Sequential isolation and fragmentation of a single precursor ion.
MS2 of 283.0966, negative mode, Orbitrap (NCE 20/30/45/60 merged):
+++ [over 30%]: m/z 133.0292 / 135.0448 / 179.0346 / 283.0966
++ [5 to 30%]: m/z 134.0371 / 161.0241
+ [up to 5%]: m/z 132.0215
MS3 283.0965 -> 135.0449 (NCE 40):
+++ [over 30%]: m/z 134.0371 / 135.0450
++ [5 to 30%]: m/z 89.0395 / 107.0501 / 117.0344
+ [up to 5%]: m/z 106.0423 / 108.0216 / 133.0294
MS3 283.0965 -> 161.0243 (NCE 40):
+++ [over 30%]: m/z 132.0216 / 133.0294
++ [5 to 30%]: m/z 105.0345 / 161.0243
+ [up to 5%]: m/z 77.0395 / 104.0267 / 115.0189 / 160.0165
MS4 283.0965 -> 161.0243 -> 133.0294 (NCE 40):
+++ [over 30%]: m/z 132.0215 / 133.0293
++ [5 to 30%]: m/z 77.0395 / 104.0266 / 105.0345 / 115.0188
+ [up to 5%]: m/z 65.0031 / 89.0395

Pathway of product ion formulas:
C17H15O4- -(C9H8O2)-> C8H7O2-
C17H15O4- -(C8H10O)-> C9H5O3- -(CO)-> C8H5O2-
What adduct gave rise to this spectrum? [M-H]-. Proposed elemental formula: C17H16O4. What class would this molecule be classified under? Phenylpropanoids and polyketides > Cinnamic acids and derivatives > Hydroxycinnamic acids and derivatives. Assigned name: Caffeic acid phenethyl ester. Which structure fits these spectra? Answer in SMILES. O=C(C=Cc1ccc(O)c(O)c1)OCCc1ccccc1.
